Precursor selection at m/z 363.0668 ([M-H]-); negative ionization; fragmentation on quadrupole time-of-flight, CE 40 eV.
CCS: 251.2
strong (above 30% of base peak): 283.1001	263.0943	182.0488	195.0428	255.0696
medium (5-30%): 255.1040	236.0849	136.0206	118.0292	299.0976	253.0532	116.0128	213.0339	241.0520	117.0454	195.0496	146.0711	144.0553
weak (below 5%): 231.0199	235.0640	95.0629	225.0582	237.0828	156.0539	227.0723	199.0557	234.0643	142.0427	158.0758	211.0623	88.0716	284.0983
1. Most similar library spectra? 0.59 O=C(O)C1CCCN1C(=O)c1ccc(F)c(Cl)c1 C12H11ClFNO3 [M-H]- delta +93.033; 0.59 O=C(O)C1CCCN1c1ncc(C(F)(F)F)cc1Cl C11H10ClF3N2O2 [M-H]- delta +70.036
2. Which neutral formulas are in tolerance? C16H14ClFN4O3 (+0.6 ppm), C12H19ClF2O8 (+1.2 ppm), C16H22ClFO2S2 (+1.9 ppm), C14H10F6N4O (-5.0 ppm), C10H21FN2O7S2 (-9.2 ppm); 145 CHNOPSFCl formulas within 10 ppm
3. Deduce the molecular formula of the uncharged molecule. C16H14ClFN4O3
4. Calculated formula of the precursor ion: C16H13ClFN4O3-
5. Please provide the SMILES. O=C(O)c1ccc(F)c(NC(=O)c2nc(N3CCCC3)ncc2Cl)c1
